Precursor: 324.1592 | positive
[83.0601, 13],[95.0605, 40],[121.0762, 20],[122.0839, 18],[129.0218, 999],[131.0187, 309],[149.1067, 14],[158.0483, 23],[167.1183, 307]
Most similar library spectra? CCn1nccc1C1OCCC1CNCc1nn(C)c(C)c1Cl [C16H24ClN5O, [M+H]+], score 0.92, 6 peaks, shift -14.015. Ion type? [M+H]+. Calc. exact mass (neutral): 323.1513. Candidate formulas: C15H22ClN5O (+2.0 ppm), C17H22FNO4 (-4.2 ppm), C10H22ClF4N5 (+6.0 ppm); 33 CHNOPSFCl formulas within 10 ppm. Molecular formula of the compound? C15H22ClN5O. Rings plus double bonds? 7. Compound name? [(4-chloro-1-methyl-1H-pyrazol-3-yl)methyl]({[(2R,3S)-2-(1-methyl-1H-pyrazol-5-yl)oxan-3-yl]methyl})amine. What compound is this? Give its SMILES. C(NCC1CCCOC1c1ccnn1C)c1nn(C)cc1Cl. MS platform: Bruker timsTOF Pro 2. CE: 40 eV. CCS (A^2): 172.7.
